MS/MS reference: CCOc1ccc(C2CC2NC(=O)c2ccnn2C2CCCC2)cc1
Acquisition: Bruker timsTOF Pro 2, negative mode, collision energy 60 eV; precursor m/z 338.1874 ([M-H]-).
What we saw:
mz	67.0295	91.0537	101.0394	108.0815	117.0720	119.0498	144.0460	145.0538	146.0603	194.0714	281.1311
abundance	32	4	3	26	5	8	100	7	17	4	5
CCS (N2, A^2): 210.9
